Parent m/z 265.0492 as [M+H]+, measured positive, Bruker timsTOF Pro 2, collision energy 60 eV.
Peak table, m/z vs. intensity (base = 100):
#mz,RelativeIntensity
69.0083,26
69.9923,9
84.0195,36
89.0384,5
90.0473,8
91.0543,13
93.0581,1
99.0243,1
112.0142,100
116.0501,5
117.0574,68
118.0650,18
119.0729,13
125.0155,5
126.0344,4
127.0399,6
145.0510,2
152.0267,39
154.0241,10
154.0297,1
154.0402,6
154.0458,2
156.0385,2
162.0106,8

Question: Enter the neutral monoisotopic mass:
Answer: 264.0414
Question: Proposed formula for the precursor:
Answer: C11H10ClN4O2+
Question: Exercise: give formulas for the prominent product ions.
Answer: 152.0267 C8H7ClN+, 117.0574 C8H7N+, 112.0142 C3H2N3O2+
Question: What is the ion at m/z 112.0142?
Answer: C3H2N3O2+
Question: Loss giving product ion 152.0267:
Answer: C3H3N3O2
Question: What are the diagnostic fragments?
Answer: 125.0155 = chlorobenzyl, 91.0543 = benzyl/tropylium
Question: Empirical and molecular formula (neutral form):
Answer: C11H9ClN4O2
Question: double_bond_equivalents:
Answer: 9
Question: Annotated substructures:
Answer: amide; benzene ring; aryl chloride
Question: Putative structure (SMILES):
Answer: O=C(c1nc(=O)[nH][nH]1)N1CCc2c(Cl)cccc21
